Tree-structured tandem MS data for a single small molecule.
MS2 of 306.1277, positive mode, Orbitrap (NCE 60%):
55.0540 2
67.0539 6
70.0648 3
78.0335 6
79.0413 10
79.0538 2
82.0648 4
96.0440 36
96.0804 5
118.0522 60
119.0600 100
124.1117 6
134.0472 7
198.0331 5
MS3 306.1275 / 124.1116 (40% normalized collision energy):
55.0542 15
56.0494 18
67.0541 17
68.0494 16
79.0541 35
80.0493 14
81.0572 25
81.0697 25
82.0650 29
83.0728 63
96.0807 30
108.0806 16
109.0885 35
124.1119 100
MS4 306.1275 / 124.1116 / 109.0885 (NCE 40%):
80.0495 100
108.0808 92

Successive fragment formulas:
C15H20N3O2S+, minus C7H6N2O2S gives C8H14N+, minus CH3 gives C7H11N+
Question: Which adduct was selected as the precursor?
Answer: [M+H]+
Question: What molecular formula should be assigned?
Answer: C15H19N3O2S
Question: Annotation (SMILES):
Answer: O=S(=O)(c1cnc2ccccn12)N1CCCC(C2CC2)C1
